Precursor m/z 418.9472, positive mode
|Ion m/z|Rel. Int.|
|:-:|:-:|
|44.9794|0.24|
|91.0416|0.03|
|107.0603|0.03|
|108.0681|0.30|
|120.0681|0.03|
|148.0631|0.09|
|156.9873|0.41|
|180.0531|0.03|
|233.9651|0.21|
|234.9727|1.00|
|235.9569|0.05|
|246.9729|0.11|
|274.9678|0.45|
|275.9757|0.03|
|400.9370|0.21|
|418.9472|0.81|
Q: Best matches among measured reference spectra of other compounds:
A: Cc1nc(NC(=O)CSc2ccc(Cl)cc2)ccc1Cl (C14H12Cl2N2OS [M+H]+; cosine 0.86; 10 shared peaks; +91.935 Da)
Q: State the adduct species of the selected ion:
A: [M+H]+
Q: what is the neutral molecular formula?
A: C14H12ClIN2OS
Q: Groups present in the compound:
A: amide; thioether; benzene ring; pyridine; aryl chloride
Q: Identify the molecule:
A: 2-[(4-chlorophenyl)sulfanyl]-N-(5-iodo-3-methyl-2-pyridinyl)acetamide
Q: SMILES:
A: Cc1cc(I)cnc1NC(=O)CSc1ccc(Cl)cc1
Q: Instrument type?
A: Orbitrap ID-X
Q: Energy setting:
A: stepped or merged NCE 20/30/60
